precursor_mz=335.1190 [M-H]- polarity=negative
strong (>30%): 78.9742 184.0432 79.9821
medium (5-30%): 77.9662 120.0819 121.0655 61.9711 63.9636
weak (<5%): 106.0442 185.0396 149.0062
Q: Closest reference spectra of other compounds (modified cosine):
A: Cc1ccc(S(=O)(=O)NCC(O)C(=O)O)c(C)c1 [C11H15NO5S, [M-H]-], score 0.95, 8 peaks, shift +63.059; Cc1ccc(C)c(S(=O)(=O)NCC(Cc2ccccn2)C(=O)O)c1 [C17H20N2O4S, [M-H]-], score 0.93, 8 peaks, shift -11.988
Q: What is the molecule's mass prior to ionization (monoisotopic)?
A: 336.1256
Q: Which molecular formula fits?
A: C15H20N4O3S
Q: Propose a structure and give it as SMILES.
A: CCc1ccccc1S(=O)(=O)NCc1nnc(C2CCOC2)[nH]1
Q: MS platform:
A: Bruker timsTOF Pro 2
Q: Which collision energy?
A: 60 eV
Q: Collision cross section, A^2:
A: 182.1
